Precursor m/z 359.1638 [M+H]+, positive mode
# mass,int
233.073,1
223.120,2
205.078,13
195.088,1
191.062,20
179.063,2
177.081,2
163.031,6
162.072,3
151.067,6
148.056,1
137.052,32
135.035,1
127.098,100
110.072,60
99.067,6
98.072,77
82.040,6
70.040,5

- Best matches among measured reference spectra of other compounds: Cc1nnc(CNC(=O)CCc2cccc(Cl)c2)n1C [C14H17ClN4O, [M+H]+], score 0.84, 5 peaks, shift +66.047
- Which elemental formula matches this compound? C17H19FN6O2
- Fragment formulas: 191.062 C10H8FN2O+, 137.052 C7H6FN2+, 127.098 C5H11N4+, 110.072 C5H8N3+, 98.072 C4H8N3+
- Key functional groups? amide; benzene ring; aryl fluoride
- Any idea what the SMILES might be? CCn1cnnc1CNC(=O)CCCc1nc(-c2ccc(F)cc2)no1
- Which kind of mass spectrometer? Bruker timsTOF Pro 2
- CE: 40 eV
- CCS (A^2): 180.2
